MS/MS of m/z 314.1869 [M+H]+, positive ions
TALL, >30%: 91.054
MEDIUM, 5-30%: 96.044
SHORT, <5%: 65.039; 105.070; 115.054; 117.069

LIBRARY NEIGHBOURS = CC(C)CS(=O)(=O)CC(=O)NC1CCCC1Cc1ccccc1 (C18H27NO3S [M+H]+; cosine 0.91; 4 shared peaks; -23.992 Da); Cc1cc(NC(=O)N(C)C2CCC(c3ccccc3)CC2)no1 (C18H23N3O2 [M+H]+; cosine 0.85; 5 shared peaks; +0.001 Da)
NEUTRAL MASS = 313.1790
CANDIDATE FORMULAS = C9H25FN7O2P (+1.6 ppm), C18H23N3O2 (+1.9 ppm), C13H24ClN7 (+4.6 ppm), C10H28ClN7S (-6.1 ppm), C16H22F3N3 (+9.7 ppm); 26 CHNOPSFCl formulas within 10 ppm
FORMULA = C18H23N3O2
FRAGMENTS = 91.054 C7H7+, 65.039 C5H5+
SMILES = C1CCC1C(NCc1cn(C)c(=O)n(C)c1=O)c1ccccc1
INSTRUMENT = Bruker timsTOF Pro 2
COLLISION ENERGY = 60 eV
CCS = 175.7
